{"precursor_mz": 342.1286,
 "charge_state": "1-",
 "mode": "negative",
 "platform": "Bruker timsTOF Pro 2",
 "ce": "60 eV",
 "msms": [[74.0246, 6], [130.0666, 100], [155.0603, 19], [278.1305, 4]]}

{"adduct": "[M-H]-", "candidate_formulas": "C18H21N3O2S (+1.2 ppm), C15H20ClF2N5 (-4.8 ppm), C15H17N7O3 (-9.9 ppm); 58 CHNOPSFCl formulas within 10 ppm", "formula": "C18H21N3O2S", "smiles": "Cc1ccc2cc(C(=O)N3CSCC3C(=O)NCC3CC3)[nH]c2c1", "name": "N-(cyclopropylmethyl)-3-(6-methyl-1H-indole-2-carbonyl)-1,3-thiazolidine-4-carboxamide"}
